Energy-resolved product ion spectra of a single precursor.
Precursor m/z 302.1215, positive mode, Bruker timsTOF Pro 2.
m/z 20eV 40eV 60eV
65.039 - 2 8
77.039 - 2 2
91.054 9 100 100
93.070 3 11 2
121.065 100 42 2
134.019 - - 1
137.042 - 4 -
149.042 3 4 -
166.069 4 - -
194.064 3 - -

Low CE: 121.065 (C8H9O+) most intense. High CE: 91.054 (C7H7+) most intense.
{"adduct": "[M+H]+", "formula": "C17H19NO2S", "smiles": "COc1ccccc1CNC(=O)CSc1ccc(C)cc1"}
